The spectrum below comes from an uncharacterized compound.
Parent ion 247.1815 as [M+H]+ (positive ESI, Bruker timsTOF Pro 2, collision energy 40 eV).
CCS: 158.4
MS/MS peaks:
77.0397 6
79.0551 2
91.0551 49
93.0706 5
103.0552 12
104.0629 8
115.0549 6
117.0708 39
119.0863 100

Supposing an [M+H]+ ion, M works out to 247.1815 - 1.0073 = 246.1742 Da.
10 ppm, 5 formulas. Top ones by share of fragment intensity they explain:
C13H27O2P -2.6 ppm, 0%
C14H27ClO -3.3 ppm, 0%
C15H22N2O +4.1 ppm, 100%
Selected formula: C15H22N2O (error +4.1 ppm, RDBE 6).
Top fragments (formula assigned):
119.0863 C9H11+, loss of C6H12N2O
117.0708 C9H9+, loss of C6H14N2O
115.0549 C9H7+, loss of C6H16N2O
104.0629 C8H8+, loss of C7H15N2O
103.0552 C8H7+, loss of C7H16N2O
91.0551 C7H7+, loss of C8H16N2O; benzyl/tropylium
77.0397 C6H5+, loss of C9H18N2O; phenyl
Everything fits O=C(N)C1CN(Cc2ccccc2CC)CC1C, a C15H22N2O molecule.
